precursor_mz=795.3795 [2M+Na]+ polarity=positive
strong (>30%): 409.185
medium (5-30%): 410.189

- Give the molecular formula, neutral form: C20H26N4O4
- Major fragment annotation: 409.185 C20H26N4NaO4+
- Which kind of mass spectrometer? Bruker timsTOF Pro 2
- CE: 40 eV
- Collision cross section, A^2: 275.8
